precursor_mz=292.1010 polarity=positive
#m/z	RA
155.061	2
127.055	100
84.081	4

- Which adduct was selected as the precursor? [M+H]+
- Calc. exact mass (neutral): 291.0929
- Identify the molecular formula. C15H17NO3S
- What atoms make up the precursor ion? C15H18NO3S+
- Key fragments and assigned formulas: 127.055 C10H7+, 84.081 C5H10N+
- From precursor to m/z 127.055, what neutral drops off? C5H11NO3S
- What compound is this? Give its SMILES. O=S(=O)(NCC1CCCO1)c1ccc2ccccc2c1
- MS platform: Bruker timsTOF Pro 2
- Which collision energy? 40 eV
- Collision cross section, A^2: 165.1
